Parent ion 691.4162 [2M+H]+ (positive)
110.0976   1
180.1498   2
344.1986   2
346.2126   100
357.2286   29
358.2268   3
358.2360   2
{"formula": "C19H27N3O3", "fragments": "346.2126 C19H28N3O3+", "smiles": "NC(=O)CC1(O)CCCN(C(=O)c2cccc(CN3CCCC3)c2)C1", "name": "2-(3-hydroxy-1-{3-[(pyrrolidin-1-yl)methyl]benzoyl}piperidin-3-yl)acetamide", "instrument": "Bruker timsTOF Pro 2", "collision_energy": "40 eV", "ccs": "252.5"}
